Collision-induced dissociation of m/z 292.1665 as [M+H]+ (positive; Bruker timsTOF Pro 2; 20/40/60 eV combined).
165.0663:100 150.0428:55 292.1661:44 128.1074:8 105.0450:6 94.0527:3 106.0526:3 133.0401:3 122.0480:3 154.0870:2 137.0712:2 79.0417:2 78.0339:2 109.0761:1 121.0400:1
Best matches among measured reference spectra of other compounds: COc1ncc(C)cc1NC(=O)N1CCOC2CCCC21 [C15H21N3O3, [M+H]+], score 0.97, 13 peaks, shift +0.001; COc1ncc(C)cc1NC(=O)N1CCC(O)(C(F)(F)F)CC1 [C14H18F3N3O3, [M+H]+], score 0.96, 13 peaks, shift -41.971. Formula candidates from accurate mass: C15H21N3O3 (+3.2 ppm), C13H18FN7 (-5.3 ppm), C15H21F4N (-6.1 ppm); 15 CHNOPSFCl formulas within 10 ppm. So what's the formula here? C15H21N3O3. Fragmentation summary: 165.0663 C8H9N2O2+, 150.0428 C7H6N2O2+, 128.1074 C7H14NO+, 105.0450 C6H5N2+, 94.0527 C5H6N2+. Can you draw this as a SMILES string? COc1ncc(C)cc1NC(=O)N1CCC2(CCOC2)C1. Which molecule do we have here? N-(2-methoxy-5-methylpyridin-3-yl)-2-oxa-7-azaspiro[4.4]nonane-7-carboxamide.
